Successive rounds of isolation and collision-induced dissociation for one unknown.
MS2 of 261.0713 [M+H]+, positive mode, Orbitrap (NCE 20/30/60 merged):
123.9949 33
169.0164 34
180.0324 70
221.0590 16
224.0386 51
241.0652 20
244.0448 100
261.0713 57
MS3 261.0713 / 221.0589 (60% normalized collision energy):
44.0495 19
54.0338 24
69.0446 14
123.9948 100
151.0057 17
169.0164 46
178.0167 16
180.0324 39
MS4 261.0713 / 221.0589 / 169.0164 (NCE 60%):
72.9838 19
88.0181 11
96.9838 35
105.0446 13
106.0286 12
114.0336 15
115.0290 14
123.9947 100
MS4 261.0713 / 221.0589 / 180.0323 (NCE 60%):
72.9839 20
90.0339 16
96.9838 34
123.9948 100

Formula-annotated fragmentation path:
C10H12ClF2N4+, minus F2H2 gives C10H10ClN4+, minus C2H3N gives C8H7ClN3+
Q: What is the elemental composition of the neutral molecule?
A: C10H11ClF2N4
Q: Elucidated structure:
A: Cc1nc(NCC(F)(F)CN)c(Cl)cc1C#N
